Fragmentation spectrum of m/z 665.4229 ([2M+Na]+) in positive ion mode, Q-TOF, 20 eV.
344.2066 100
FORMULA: C16H27N5O2
PRECURSOR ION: C32H54N10NaO4+
FRAGMENTS: 344.2066 C16H27N5NaO2+
